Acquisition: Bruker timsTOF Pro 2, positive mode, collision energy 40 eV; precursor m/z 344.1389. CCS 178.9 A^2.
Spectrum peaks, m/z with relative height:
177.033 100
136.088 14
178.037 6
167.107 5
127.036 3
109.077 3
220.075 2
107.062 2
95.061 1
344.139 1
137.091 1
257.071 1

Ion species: [M+H]+. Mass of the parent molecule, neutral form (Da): 343.1308. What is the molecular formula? C16H17F4N3O. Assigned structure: Cn1cc(C2CN(Cc3cc(C(F)(F)F)ccc3F)CCO2)cn1.
